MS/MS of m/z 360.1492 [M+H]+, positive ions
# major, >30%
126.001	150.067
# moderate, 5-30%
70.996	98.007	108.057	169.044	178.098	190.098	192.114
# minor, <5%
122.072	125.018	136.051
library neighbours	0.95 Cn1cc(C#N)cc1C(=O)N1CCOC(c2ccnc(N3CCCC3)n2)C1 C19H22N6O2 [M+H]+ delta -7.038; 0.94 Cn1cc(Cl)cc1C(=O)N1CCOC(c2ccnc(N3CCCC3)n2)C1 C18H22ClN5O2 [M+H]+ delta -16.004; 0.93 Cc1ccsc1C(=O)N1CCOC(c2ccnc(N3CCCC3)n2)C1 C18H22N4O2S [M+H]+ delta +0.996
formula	C17H21N5O2S
smiles	Cc1ncsc1C(=O)N1CCOC(c2ccnc(N3CCCC3)n2)C1
name	4-(4-methyl-1,3-thiazole-5-carbonyl)-2-[2-(pyrrolidin-1-yl)pyrimidin-4-yl]morpholine
instrument	Bruker timsTOF Pro 2
collision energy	60 eV
ccs	185.2
